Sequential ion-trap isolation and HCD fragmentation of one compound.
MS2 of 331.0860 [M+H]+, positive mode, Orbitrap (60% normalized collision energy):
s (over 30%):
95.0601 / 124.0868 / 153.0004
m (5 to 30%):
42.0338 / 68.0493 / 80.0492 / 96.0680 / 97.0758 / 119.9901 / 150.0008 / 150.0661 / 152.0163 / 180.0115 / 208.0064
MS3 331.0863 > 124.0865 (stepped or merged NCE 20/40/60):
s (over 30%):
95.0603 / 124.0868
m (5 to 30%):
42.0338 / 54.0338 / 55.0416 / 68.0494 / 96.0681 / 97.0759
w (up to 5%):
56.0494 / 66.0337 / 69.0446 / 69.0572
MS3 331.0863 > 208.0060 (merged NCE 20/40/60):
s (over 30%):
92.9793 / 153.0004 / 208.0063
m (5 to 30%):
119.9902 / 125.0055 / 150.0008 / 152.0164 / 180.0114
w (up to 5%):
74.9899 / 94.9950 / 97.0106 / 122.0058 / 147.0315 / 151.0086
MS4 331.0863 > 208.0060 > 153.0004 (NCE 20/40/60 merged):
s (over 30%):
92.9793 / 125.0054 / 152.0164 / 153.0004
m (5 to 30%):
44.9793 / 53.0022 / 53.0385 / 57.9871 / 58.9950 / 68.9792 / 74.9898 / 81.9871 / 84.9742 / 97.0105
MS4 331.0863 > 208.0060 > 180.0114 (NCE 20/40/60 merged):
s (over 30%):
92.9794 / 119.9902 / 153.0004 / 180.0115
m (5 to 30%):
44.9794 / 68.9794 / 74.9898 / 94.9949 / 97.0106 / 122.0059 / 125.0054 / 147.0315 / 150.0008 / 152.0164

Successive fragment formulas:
C15H15N4O3S+ -(C9H5NO3S)-> C6H10N3+
C15H15N4O3S+ -(C6H9N3)-> C9H6NO3S+ -(C2HNO)-> C7H5O2S+
C15H15N4O3S+ -(C6H9N3)-> C9H6NO3S+ -(CO)-> C8H6NO2S+
1. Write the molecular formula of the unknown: C15H14N4O3S
2. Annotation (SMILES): COC(=O)c1cc2[nH]c(C(=O)N3Cc4cnn(C)c4C3)cc2s1
